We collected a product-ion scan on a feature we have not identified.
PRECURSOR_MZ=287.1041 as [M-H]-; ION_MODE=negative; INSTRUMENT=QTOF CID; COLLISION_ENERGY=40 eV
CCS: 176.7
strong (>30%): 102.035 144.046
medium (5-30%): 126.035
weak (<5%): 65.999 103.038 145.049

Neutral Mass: 288.1110
Precursor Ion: C15H15N2O4-
Fragments: 144.046 C9H6NO-, 126.035 C9H4N-, 65.999 C3NO-
Formula: C15H16N2O4
Rdbe: 9
Groups: carboxylic acid, amide, benzene ring
Smiles: CC(C)C(NC(=O)c1cc(-c2ccccc2)on1)C(=O)O
Name: 3-methyl-2-[(5-phenyl-1,2-oxazol-3-yl)formamido]butanoic acid
